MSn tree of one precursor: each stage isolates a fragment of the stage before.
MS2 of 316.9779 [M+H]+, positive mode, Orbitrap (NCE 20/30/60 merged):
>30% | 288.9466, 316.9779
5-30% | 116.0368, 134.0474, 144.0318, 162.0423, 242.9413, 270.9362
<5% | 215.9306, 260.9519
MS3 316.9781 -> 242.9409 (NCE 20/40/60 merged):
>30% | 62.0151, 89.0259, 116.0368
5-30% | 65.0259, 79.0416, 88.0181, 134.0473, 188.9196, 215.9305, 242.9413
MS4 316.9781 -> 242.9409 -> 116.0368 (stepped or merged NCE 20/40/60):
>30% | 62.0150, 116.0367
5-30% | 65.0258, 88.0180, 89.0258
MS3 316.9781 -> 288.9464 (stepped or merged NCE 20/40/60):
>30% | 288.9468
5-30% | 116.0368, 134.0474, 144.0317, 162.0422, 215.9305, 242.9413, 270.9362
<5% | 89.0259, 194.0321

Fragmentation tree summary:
C10H10IN2O2+ -(C3H6O2)-> C7H4IN2+ -(I)-> C7H4N2+
C10H10IN2O2+ -(C2H4)-> C8H6IN2O2+
Question: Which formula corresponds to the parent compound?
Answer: C10H9IN2O2
Question: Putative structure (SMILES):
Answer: CCOC(=O)c1cn2cc(I)ccc2n1
